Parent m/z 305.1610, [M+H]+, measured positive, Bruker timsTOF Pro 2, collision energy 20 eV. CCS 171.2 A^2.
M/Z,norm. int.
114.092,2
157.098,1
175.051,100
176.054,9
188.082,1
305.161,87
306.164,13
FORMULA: C15H20N4O3
FRAGMENTS: 175.051 C9H7N2O2+
SMILES: c1c(C(=O)NCC2CN(C)CCO2)c(-c2ccoc2)nn1C
